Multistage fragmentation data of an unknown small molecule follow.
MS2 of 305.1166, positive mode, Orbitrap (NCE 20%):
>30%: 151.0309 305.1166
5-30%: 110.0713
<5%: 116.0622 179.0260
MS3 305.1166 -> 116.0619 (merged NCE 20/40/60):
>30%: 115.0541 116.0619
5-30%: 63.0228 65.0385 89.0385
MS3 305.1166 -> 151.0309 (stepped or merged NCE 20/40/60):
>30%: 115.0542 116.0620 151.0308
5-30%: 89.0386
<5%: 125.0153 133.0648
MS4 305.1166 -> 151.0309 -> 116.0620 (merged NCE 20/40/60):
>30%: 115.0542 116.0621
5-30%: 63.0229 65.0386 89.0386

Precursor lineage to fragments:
C15H18ClN4O+ -(C6H10ClN4O)-> C9H8+
C15H18ClN4O+ -(C6H10N4O)-> C9H8Cl+ -(Cl)-> C9H8+
Note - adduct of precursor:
[M+H]+
Deduce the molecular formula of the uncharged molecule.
C15H17ClN4O
Molecular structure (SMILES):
Cc1nnc(CNC(=O)C2(c3ccc(Cl)cc3)CC2)n1C
